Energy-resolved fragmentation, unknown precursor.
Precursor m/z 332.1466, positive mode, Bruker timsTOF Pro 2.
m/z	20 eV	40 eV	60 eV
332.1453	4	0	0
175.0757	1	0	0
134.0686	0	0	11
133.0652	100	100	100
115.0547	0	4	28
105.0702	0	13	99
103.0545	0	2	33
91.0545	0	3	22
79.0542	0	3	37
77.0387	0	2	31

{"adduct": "[M+H]+", "fragments": "133.0652 C9H9O+; 115.0547 C9H7+; 105.0702 C8H9+; 103.0545 C8H7+; 91.0545 C7H7+; 79.0542 C6H7+; 77.0387 C6H5+", "formula": "C19H19F2NO2", "smiles": "CC(F)(F)c1cccc(NC(=O)CC2OCCc3ccccc32)c1"}
